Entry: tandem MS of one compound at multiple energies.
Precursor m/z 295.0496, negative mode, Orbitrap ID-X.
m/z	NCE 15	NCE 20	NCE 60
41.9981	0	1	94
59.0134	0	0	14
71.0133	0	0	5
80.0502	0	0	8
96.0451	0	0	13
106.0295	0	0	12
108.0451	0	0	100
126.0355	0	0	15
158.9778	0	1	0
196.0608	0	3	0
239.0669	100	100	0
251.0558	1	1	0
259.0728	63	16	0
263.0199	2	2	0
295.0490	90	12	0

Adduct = [M+Cl]-
Fragments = 259.0728 C10H12FN2O5-, 239.0669 C10H11N2O5-, 59.0134 C2H3O2-, 41.9981 CNO-
Formula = C10H13FN2O5
Smiles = CC1(F)C(O)C(CO)OC1n1ccc(=O)[nH]c1=O
